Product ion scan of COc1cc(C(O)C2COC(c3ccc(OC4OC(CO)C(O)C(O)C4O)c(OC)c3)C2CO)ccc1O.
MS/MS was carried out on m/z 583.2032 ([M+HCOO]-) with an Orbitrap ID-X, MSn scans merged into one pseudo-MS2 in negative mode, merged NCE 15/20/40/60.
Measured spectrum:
[327.1216 100] / [375.1426 50] / [312.0984 18] / [109.0295 17] / [136.0166 16] / [357.1319 16] / [297.1115 12] / [279.0647 11] / [151.0400 11] / [190.0631 10] / [282.0882 9] / [267.0649 8]
